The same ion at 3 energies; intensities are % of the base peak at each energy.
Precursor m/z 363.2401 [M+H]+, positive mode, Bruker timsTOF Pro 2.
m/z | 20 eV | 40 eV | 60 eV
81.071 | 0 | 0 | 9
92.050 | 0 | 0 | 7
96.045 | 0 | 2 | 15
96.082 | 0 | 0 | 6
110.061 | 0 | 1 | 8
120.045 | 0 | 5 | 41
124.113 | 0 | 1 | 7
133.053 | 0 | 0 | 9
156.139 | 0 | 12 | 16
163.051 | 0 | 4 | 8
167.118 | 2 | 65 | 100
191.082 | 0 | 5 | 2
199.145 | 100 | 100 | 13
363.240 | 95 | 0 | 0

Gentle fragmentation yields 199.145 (C10H19N2O2+) as the main ion, while stronger fragmentation makes 167.118 (C9H15N2O+) the main ion.
Q: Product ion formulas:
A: 199.145 C10H19N2O2+, 167.118 C9H15N2O+, 156.139 C9H18NO+, 120.045 C7H6NO+, 96.045 C5H6NO+
Q: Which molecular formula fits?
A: C19H30N4O3
Q: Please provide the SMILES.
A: COCCN1CCC(CNC(=O)N2CCC(Oc3cccnc3)C2)CC1
